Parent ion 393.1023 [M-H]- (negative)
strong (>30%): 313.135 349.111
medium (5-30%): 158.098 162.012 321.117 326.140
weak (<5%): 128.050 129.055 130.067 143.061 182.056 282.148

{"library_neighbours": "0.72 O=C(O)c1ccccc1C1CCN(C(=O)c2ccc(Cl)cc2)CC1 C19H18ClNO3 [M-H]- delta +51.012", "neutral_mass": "394.1084", "formula": "C22H19ClN2O3", "smiles": "O=C(c1cc(Cl)cc2cccnc12)N1CCC(C(=O)O)(c2ccccc2)CC1", "name": "1-(6-chloroquinoline-8-carbonyl)-4-phenylpiperidine-4-carboxylic acid", "instrument": "Bruker timsTOF Pro 2", "collision_energy": "20/40/60 eV combined", "ccs": "287.2"}
